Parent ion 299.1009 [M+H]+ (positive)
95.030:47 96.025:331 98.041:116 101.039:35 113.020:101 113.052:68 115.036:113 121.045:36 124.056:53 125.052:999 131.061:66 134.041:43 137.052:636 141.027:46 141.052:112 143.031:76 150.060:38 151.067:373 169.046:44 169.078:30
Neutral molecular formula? C14H13F3N2O2
MS2 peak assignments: 169.046 C9H7F2O+; 121.045 C8H6F+
Best-matching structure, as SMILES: OC(CNc1ccc(F)cn1)COc1ccc(F)c(F)c1
Which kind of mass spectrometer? Bruker timsTOF Pro 2
Which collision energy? 40 eV
CCS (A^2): 168.4
